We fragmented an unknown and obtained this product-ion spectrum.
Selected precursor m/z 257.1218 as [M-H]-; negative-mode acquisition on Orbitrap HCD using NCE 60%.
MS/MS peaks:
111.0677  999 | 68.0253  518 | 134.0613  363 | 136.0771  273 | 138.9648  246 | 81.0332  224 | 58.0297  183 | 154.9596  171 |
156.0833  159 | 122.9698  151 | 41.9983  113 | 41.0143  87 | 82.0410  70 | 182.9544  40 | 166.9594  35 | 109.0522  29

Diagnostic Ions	41.9983 = cyanate
Formula	C11H16F2N4O
Rdbe	5
Smiles	CN(Cc1ncn[nH]1)C(=O)C1CCC(F)(F)CC1
Name	4,4-difluoro-N-methyl-N-[(4H-1,2,4-triazol-3-yl)methyl]cyclohexane-1-carboxamide
